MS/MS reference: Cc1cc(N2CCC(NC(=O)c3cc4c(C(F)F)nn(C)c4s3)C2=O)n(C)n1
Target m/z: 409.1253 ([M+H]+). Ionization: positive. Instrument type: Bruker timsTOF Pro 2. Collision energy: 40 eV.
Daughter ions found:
- > 30 %: 124.087 [C6H10N3+] 215.010 [C8H5F2N2OS+]
- 5–30 %: 150.103 152.119 242.057 [C10H10F2N3S+] 409.126 [C17H19F2N6O2S+]
- ≤ 5 %: 201.030 168.114 95.061 [C5H7N2+] 369.114 [C17H17N6O2S+]
